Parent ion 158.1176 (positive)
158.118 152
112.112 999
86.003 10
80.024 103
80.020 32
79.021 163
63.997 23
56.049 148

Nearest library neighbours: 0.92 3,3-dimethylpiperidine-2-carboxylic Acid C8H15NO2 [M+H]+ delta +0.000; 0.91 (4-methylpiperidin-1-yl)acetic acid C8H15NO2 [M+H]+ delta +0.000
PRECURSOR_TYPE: [M+H]+
Formulas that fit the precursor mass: C8H15NO2 (+0.3 ppm)
Provide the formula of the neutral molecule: C8H15NO2
Which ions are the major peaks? 112.112 C7H14N+; 56.049 C3H6N+
Name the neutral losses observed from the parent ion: CH2O2 (formic acid (or H2O + CO)) to 112.112
SMILES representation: C1CNC(C(=O)O)CC1(C)C
Which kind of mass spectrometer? Orbitrap ID-X
Energy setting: 30% (normalized)
